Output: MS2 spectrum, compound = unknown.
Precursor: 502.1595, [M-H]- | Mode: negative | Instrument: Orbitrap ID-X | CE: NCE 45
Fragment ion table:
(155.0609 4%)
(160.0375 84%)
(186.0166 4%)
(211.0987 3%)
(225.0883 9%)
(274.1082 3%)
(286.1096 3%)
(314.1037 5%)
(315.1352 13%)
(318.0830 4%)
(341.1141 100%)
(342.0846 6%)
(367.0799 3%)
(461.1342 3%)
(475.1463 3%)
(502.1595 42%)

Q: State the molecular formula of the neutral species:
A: C26H20F3N7O
Q: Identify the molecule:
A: NVP-BHG712
Q: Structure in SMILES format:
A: Cc1ccc(C(=O)Nc2cccc(C(F)(F)F)c2)cc1Nc1nc(-c2cccnc2)nc2c1cnn2C
